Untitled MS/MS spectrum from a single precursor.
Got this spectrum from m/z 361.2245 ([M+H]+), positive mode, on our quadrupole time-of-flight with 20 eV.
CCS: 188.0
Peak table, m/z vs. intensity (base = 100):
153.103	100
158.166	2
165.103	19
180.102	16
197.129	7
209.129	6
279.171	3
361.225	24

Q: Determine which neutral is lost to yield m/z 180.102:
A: C9H15N3O
Q: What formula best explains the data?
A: C19H28N4O3
Q: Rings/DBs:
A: 8
Q: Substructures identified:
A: methoxy; urea; pyrrolidine; pyrazole
Q: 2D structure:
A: COC1C2CC3CN(C(=O)NCC4CCOC4c4ccnn4C)C1C3C2
